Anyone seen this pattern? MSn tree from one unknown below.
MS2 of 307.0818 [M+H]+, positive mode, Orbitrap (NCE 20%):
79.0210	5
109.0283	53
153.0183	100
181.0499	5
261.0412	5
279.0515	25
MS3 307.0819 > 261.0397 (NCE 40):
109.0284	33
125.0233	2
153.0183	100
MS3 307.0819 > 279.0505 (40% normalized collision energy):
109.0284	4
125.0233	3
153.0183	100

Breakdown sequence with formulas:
C15H15O7+ -(C2H6O)-> C13H9O6+
C15H15O7+ -(C2H4)-> C13H11O7+
{"formula": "C15H14O7", "smiles": "CCOC(=O)c1ccc(CC(=O)c2ccc(O)c(O)c2O)o1"}
